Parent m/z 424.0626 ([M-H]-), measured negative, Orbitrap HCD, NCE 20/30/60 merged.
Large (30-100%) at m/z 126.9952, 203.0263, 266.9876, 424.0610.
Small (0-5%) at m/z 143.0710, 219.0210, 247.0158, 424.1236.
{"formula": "C19H20ClNO6S", "class": "Diphenylethers", "smiles": "O=C(NO)C1(CS(=O)(=O)c2ccc(Oc3ccc(Cl)cc3)cc2)CCOCC1"}
